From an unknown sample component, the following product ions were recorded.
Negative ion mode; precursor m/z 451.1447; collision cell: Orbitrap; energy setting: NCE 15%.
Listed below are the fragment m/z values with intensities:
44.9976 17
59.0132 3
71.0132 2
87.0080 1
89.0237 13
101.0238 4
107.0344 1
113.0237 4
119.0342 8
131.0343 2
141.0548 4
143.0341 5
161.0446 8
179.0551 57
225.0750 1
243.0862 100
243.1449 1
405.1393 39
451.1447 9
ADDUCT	[M+HCOO]-
DIAGNOSTIC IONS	113.0237 = hexuronic-acid or hexose ring fragment; 59.0132 = acetate or sugar cross-ring ion
FORMULA	C17H26O11
CLASS	Carbohydrates and carbohydrate conjugates
SMILES	COC(=O)C1=COC(OC2OC(CO)C(O)C(O)C2O)C2C(C)OC(O)CC12
NAME	Morroniside
REPORTED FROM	Lonicera tatarica, Lonicera japonica, Cornus officinalis, Lonicera periclymenum, among others
